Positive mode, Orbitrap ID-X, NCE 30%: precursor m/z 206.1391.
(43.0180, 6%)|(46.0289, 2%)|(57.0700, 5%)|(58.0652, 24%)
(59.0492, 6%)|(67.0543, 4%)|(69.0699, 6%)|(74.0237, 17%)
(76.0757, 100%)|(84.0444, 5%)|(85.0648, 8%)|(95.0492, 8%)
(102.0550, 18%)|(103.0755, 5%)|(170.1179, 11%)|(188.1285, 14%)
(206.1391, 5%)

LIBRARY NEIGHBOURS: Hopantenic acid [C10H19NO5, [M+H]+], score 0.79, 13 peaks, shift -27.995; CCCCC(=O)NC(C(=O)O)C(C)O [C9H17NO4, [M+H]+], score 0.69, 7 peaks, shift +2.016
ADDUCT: [M+H]+
FORMULA: C9H19NO4
FRAGMENTS: 102.0550 C4H8NO2+; 76.0757 C3H10NO+; 58.0652 C3H8N+
CLASS: Fatty amides
SMILES: CC(C)(CO)C(O)C(=O)NCCCO
